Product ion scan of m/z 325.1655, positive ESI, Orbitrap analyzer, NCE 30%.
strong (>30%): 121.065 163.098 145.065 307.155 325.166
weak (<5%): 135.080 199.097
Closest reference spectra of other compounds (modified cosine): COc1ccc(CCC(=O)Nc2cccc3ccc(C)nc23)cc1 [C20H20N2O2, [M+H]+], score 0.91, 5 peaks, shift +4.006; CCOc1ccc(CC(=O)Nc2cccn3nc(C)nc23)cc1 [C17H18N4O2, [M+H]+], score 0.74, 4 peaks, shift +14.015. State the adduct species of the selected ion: [M+H]+. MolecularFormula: C18H20N4O2. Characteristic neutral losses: H2O (water) to 307.155. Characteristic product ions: 121.065 = methoxybenzyl. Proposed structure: CCc1nc2c(NC(=O)CCc3ccc(OC)cc3)cccn2n1. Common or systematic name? N-{2-ETHYL-[1,2,4]TRIAZOLO[1,5-A]PYRIDIN-8-YL}-3-(4-METHOXYPHENYL)PROPANAMIDE.
